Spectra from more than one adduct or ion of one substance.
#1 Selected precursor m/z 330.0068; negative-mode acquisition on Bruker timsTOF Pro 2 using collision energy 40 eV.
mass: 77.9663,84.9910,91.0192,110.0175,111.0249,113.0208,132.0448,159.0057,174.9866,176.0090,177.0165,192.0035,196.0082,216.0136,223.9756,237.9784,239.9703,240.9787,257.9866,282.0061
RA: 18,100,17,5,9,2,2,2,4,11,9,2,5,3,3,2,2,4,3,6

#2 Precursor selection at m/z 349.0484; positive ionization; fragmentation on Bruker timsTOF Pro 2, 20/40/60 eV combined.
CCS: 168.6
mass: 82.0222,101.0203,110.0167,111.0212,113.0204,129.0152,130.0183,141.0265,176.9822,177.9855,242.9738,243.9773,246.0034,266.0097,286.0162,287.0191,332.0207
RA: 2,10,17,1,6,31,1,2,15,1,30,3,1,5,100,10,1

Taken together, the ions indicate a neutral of 331.0141 from 330.0068 as [M-H]-, 331.0146 from 349.0484 as [M+NH4]+.
{"formula": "C10H9F4NO5S", "fragments": "from the [M+NH4]+ precursor, 286.0162 C9H8F4NO3S+; 266.0097 C9H7F3NO3S+; 242.9738 C7H3F4O3S+; 110.0167 C6H3FO+", "smiles": "CC(NS(=O)(=O)c1c(F)cccc1OC(F)(F)F)C(=O)O", "name": "2-[2-fluoro-6-(trifluoromethoxy)benzenesulfonamido]propanoic acid"}
